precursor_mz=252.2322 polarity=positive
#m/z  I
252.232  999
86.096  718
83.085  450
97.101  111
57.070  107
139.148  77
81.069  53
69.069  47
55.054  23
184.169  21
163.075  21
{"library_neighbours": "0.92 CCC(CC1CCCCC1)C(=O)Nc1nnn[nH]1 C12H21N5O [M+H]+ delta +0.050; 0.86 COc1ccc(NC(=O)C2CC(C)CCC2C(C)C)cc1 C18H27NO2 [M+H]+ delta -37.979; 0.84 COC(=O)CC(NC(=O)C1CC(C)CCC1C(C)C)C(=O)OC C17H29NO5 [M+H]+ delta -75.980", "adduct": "[M+H-H2O]+", "candidate_formulas": "C16H31NO2 (0.0 ppm)", "formula": "C16H31NO2", "precursor_ion": "C16H30NO+", "fragments": "97.101 C7H13+; 86.096 C5H12N+; 83.085 C6H11+", "diagnostic_ions": "57.070 = butyl cation", "groups": "amide, alcohol", "smiles": "CCCCC1CCC(C(=O)NCC(C)(O)CC)CC1", "instrument": "Orbitrap ID-X", "collision_energy": "20% (normalized)"}
